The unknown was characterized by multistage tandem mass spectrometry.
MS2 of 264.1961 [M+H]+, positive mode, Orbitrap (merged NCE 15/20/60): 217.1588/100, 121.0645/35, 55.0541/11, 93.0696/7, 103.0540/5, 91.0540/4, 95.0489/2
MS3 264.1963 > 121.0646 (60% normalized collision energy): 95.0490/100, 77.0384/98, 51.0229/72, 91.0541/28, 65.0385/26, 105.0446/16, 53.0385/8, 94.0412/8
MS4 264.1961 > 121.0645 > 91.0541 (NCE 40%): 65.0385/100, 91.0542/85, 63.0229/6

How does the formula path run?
C16H26NO2+ -(C8H17NO)-> C8H9O+ -(CH2O)-> C7H7+
Question: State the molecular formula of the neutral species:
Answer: C16H25NO2
Question: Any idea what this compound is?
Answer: Emixustat
Question: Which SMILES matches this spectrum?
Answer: NCCC(O)c1cccc(OCC2CCCCC2)c1
